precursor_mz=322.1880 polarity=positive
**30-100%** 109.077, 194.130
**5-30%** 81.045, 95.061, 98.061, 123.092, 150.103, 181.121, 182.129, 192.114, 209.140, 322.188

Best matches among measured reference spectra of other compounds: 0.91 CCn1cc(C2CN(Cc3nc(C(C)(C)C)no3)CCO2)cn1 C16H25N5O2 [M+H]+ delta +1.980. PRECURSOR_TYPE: [M+H]+. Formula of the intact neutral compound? C15H23N5O3. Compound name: 2-(1-ethyl-1H-pyrazol-4-yl)-4-{[3-(2-methoxyethyl)-1,2,4-oxadiazol-5-yl]methyl}morpholine. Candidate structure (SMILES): CCn1cc(C2CN(Cc3nc(CCOC)no3)CCO2)cn1. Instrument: Bruker timsTOF Pro 2. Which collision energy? 20/40/60 eV combined. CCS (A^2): 169.2.
